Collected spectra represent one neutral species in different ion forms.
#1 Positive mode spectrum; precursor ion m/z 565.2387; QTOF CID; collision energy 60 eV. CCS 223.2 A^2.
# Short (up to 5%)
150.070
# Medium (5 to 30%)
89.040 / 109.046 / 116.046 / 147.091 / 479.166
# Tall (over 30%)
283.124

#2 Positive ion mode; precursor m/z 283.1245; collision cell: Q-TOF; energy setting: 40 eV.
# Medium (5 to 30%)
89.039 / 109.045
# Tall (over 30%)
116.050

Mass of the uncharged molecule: 282.1157 from 565.2387 as [2M+H]+; 282.1172 from 283.1245 as [M+H]+.
FORMULA	C17H15FN2O
FRAGMENTS	from the [M+H]+ precursor, 116.050 C8H6N+, 109.045 C7H6F+, 89.039 C7H5+
SMILES	CN(Cc1cccc(C#N)c1)C(=O)Cc1ccc(F)cc1
